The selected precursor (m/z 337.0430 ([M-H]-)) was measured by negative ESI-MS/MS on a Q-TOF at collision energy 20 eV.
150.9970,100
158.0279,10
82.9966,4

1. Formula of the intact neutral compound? C13H14N4O3S2
2. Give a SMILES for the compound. N#CC1CCC(S(=O)(=O)NCc2noc(-c3cccs3)n2)C1
